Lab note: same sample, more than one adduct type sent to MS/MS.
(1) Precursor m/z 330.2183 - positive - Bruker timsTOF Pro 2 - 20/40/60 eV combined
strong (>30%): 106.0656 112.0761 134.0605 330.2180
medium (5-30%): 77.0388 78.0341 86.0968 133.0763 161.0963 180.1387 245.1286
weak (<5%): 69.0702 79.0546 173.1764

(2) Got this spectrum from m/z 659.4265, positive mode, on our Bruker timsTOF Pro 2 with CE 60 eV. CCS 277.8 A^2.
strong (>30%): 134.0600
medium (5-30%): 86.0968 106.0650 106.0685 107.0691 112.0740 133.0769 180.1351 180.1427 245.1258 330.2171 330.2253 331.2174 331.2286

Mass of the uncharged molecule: 329.2110 from 330.2183 as [M+H]+; 329.2096 from 659.4265 as [2M+H]+.
1. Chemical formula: C19H27N3O2
2. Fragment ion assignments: from the [M+H]+ precursor, 134.0605 C8H8NO+, 133.0763 C8H9N2+, 112.0761 C6H10NO+, 106.0656 C7H8N+, 86.0968 C5H12N+
3. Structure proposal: CC(C(=O)NC1CCC(C(=O)N2CCCCC2)C1)c1cccnc1
